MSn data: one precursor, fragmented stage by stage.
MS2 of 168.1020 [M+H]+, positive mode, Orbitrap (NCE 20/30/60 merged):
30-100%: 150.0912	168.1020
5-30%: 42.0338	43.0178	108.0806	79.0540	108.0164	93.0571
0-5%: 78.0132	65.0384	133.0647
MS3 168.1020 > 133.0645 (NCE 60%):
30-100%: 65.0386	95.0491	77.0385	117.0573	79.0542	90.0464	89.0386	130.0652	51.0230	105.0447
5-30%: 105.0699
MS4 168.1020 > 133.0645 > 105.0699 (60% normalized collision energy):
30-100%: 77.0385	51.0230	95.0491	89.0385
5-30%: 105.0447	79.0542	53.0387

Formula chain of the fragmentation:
C9H14NO2+ -(H5NO)-> C9H9O+ -(CO)-> C8H9+
{"formula": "C9H13NO2", "smiles": "CC(=O)C1=C(C)NC(C)CC1=O"}
